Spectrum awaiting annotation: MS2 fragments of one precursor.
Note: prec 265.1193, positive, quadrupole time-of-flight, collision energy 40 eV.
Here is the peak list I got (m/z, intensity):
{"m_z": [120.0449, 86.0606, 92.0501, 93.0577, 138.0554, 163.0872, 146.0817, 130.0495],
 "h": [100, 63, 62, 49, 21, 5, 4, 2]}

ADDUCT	[M+H]+
FORMULA	C13H16N2O4
SMILES	O=C(O)CC1COCCN1C(=O)Cc1cccnc1
